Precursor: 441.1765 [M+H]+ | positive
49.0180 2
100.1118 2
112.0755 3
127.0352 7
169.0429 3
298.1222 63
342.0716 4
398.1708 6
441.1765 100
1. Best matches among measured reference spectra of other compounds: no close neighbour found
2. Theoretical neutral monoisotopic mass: 440.1694
3. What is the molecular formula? C20H26F2N4O3S
4. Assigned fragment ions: 342.0716 C14H14F2N3O3S+, 298.1222 C13H20N3O3S+, 127.0352 C7H5F2+
5. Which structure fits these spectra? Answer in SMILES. CCCn1cc(C(=O)NCc2ccc(F)cc2F)c(S(=O)(=O)N2CCC(C)CC2)n1
6. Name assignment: N-[(2,4-DIFLUOROPHENYL)METHYL]-3-[(4-METHYLPIPERIDIN-1-YL)SULFONYL]-1-PROPYL-1H-PYRAZOLE-4-CARBOXAMIDE
7. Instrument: Orbitrap ID-X
8. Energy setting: NCE 15
